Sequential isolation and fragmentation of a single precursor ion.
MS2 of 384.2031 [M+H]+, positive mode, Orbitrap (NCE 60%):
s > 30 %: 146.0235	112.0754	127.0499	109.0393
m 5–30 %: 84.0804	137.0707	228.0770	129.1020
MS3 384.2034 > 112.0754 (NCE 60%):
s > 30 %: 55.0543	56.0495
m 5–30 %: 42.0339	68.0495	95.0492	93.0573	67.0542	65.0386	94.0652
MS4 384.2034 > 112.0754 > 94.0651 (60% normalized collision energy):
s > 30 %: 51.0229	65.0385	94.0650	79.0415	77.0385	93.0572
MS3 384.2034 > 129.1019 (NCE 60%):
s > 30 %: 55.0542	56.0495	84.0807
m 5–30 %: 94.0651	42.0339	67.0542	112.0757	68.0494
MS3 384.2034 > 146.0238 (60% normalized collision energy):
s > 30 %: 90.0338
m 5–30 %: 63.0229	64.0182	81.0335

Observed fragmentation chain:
C20H26N5O3+ -(C14H16N4O2)-> C6H10NO+ -(H2O)-> C6H8N+
C20H26N5O3+ -(C14H13N3O2)-> C6H13N2O+
C20H26N5O3+ -(C12H22N4O)-> C8H4NO2+
- Molecular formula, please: C20H25N5O3
- Structure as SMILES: CCn1nc(C)cc1C(=O)Nc1ccccc1C(=O)N1CCC(C(N)=O)CC1
